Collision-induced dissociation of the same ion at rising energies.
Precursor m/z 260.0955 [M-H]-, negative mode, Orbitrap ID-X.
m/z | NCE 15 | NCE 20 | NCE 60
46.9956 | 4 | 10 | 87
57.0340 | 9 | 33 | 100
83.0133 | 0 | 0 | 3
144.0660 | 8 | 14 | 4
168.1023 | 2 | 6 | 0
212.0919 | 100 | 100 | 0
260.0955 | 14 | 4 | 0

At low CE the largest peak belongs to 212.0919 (C10H14NO4-); by high CE, 57.0340 (C3H5O-) is largest.
1. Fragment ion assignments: 212.0919 C10H14NO4-; 144.0660 C6H10NO3-; 57.0340 C3H5O-; 46.9956 CH3S-
2. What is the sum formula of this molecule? C11H19NO4S
3. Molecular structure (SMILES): CSCC(C)C(=O)N1CCOCC1CC(=O)O
